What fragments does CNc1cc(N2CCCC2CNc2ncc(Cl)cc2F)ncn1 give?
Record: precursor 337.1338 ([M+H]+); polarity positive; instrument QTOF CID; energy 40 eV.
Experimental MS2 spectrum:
191.1296 1.000
137.0825 0.313
163.0983 0.220
81.0455 0.043
149.0828 0.038
159.0123 0.031
150.0902 0.030
213.0597 0.025
Collision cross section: 175.5
